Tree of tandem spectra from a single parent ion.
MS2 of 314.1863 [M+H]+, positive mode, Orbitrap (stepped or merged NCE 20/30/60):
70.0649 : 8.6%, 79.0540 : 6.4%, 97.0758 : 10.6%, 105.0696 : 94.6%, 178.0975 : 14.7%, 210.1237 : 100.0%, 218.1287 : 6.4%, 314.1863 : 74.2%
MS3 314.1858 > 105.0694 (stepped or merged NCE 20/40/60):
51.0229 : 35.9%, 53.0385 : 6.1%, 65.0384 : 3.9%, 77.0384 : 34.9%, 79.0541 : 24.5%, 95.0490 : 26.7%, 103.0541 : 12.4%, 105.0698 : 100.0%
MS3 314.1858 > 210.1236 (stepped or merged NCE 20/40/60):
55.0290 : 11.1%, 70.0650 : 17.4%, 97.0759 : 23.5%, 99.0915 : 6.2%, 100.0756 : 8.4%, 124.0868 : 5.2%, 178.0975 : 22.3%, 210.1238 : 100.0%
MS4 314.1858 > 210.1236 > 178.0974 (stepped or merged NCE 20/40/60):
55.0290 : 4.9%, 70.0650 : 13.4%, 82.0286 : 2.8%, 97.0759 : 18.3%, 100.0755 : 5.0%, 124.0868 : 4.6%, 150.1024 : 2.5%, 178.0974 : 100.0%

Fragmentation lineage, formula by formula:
C18H24N3O2+ -(C10H15N3O2)-> C8H9+
C18H24N3O2+ -(C8H8)-> C10H16N3O2+ -(CH4O)-> C9H12N3O+
{"formula": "C18H23N3O2", "smiles": "COCc1cc(=O)n(Cc2ccccc2C)c(N2CCCC2)n1"}
